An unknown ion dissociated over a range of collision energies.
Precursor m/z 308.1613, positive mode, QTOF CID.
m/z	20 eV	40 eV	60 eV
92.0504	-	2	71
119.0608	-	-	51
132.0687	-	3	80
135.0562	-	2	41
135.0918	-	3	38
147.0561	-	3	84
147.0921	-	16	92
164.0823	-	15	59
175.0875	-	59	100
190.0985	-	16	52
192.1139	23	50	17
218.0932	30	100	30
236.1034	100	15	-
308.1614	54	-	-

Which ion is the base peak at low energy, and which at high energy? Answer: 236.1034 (C11H14N3O3+) and 175.0875 (C10H11N2O+), respectively.
Question: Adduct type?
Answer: [M+H]+
Question: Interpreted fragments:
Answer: 236.1034 C11H14N3O3+, 218.0932 C11H12N3O2+, 192.1139 C10H14N3O+, 190.0985 C10H12N3O+, 175.0875 C10H11N2O+, 164.0823 C8H10N3O+, 147.0921 C9H11N2+, 147.0561 C8H7N2O+
Question: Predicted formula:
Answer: C15H21N3O4
Question: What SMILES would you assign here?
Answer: Cc1nc(C2CCN(C(=O)OCC3CC3)CC2)[nH]c1C(=O)O
